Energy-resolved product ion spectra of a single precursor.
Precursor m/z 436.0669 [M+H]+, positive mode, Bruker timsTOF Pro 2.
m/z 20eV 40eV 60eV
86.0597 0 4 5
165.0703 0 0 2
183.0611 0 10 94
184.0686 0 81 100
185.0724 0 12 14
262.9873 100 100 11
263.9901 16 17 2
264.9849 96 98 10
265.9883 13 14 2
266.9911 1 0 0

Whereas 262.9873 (C13H9BrF+) is the most intense fragment under gentle conditions, 184.0686 (C13H9F+) prevails under harsh ones.
formula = C19H19BrFN3O3
smiles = NC(=O)C1CN(C(=O)NC(c2ccccc2)c2ccc(Br)cc2F)CCO1
